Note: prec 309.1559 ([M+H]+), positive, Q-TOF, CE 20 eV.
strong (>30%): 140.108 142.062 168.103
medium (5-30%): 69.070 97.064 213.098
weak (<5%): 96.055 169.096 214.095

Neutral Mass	308.1485
Candidate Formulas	C14H20N4O4 (+0.5 ppm), C15H16N8 (-3.8 ppm), C16H27Cl2F (+4.0 ppm); 25 CHNOPSFCl formulas within 10 ppm
Formula	C14H20N4O4
Fragments	168.103 C9H14NO2+, 142.062 C5H8N3O2+, 140.108 C8H14NO+
Smiles	CC(NC(=O)C1CCCC1)C(=O)Nc1cnn(CC(=O)O)c1
